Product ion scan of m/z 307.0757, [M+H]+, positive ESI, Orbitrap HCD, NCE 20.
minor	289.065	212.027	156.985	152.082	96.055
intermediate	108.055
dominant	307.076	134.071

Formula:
C14H12ClFN4O
Substructures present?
amide; benzene ring; aryl fluoride; aryl chloride
Candidate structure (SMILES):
O=C(NC1CN(c2cnccn2)C1)c1cc(F)cc(Cl)c1
